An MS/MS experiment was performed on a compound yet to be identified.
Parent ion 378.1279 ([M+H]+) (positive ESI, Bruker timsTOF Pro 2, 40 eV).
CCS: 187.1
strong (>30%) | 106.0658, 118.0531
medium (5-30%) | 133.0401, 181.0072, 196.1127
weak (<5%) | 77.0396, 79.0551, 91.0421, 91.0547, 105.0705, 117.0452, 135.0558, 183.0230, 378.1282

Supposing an [M+H]+ ion, M works out to 378.1279 - 1.0073 = 377.1206 Da.
Taking C21H19N3O2S from the 117 candidates at 10 ppm (+2.2 ppm error, RDBE 14).
How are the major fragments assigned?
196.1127 C14H14N+, loss of C7H6N2O2S
181.0072 C7H5N2O2S+, loss of C14H15N
118.0531 C7H6N2+, loss of C14H14NO2S
106.0658 C7H8N+, loss of C14H12N2O2S
105.0705 C8H9+, loss of C13H11N3O2S
91.0421 C6H5N+, loss of C15H15N2O2S
Substructures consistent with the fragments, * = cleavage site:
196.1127 *N(CCc1ccccc1)c1ccccc1
181.0072 *S(=O)(=O)c1c[nH]c2ncccc12
118.0531 *c1c[nH]c2ncccc12
106.0658 *CN(*)c1ccccc1
Solution: N-phenyl-N-(2-phenylethyl)-1H-pyrrolo[2,3-b]pyridine-3-sulfonamide (C21H19N3O2S), SMILES c1[nH]c2ncccc2c1S(=O)(=O)N(CCc1ccccc1)c1ccccc1.
